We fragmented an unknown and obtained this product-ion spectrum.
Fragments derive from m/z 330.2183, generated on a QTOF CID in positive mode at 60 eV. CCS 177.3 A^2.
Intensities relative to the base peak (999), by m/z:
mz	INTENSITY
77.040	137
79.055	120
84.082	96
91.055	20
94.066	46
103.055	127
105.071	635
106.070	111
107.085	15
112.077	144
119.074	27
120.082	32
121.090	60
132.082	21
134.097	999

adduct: [M+H]+
diagnostic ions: 84.082 = tetrahydropyridinium (piperidine type), 77.040 = phenyl
formula: C19H27N3O2
rdbe: 8
smiles: C1(C(=O)NC2CC2)CCN(C(=O)CNc2c(C)cccc2C)CC1
